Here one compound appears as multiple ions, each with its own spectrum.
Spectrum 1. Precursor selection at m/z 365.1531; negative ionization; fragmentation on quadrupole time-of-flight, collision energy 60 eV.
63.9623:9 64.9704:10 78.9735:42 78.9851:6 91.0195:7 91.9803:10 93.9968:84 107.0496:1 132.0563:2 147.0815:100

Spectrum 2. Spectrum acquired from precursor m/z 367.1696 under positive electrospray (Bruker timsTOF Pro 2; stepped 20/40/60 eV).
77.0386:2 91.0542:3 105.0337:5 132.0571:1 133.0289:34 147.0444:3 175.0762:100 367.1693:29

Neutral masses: 366.1604 from 365.1531 as [M-H]-; 366.1623 from 367.1696 as [M+H]+.
Which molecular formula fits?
C18H26N2O4S
Key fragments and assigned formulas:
from the [M-H]- precursor, 147.0815 C10H11O-, 93.9968 CH4NO2S-, 91.9803 CH2NO2S-, 78.9735 HNO2S-, 64.9704 HO2S-
Enter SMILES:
CC1(C)COc2c(C(=O)N3CCC(CNS(C)(=O)=O)CC3)cccc21
